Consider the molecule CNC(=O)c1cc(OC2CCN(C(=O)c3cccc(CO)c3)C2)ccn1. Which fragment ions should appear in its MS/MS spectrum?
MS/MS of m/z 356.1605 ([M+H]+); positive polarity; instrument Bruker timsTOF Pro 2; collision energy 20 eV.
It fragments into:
MZ: 338.1521,269.0930,356.1603,135.0452,204.1023,153.0665,287.1027,186.0920,119.0499,136.0538
Height: 1.00,0.92,0.77,0.76,0.56,0.50,0.16,0.13,0.12,0.02
